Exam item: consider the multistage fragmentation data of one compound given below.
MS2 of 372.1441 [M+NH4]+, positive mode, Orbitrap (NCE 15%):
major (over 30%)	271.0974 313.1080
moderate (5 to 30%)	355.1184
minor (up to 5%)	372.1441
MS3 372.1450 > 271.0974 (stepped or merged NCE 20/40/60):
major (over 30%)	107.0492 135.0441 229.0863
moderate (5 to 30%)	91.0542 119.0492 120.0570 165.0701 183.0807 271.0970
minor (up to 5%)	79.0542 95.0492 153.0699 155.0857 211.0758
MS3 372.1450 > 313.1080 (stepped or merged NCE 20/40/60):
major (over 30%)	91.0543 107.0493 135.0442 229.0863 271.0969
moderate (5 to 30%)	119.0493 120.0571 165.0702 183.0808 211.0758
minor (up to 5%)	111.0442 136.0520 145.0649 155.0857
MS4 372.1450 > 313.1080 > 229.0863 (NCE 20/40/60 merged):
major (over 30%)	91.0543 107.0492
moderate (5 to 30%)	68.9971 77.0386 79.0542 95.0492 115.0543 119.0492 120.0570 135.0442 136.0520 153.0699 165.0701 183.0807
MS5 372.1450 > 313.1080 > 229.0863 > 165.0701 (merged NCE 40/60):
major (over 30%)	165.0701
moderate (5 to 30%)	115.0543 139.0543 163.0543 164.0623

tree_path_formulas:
C20H22NO6+ -(C4H7NO2)-> C16H15O4+
C20H22NO6+ -(C2H5NO)-> C18H17O5+
Elemental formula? C20H18O6
Q: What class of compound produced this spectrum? Phenylpropanoids and polyketides > Stilbenes
Write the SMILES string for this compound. CC(=O)Oc1ccc(C=Cc2cc(OC(C)=O)cc(OC(C)=O)c2)cc1
Common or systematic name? triacetylresveratrol
